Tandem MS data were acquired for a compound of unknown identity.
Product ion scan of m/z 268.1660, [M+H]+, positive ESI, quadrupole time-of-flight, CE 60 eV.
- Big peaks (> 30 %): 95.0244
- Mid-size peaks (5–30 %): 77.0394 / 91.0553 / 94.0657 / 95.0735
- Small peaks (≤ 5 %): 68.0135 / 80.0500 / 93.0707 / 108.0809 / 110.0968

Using [M+H]+, the arithmetic 268.1660 - 1.0073 gives 267.1587 Da for M.
With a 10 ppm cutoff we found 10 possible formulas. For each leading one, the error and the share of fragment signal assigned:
C13H21N3O3 +1.6 ppm, 100%
C10H22FN3O4 -2.7 ppm, 14%
C11H26NO4P -4.6 ppm, 63%
C12H26ClNO3 -5.2 ppm, 63%
C11H18FN7 -7.7 ppm, 100%
Explained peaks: C13H21N3O3 ties C11H18FN7. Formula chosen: C13H21N3O3 (+1.6 ppm, RDBE 5).
Fragment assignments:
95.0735 C6H9N+, loss of C7H13N2O3
95.0244 C4H3N2O+, loss of C9H19NO2
94.0657 C6H8N+, loss of C7H14N2O3
93.0707 C7H9+, loss of C6H13N3O3
91.0553 C7H7+, loss of C6H15N3O3
77.0394 C6H5+, loss of C7H17N3O3
68.0135 C3H2NO+, loss of C10H20N2O2
Proposed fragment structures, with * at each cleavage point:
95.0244 *C(=O)c1cn[nH]c1
ID: C1(OCC)CC(O)(CNC(=O)c2cn[nH]c2)C1(C)C  FORMULA: C13H21N3O3
